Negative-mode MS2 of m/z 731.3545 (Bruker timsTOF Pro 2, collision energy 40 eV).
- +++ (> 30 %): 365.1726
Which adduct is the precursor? [2M-H]-
Monoisotopic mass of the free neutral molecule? 366.1804
Based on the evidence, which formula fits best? C19H22N6O2
DBE: 12
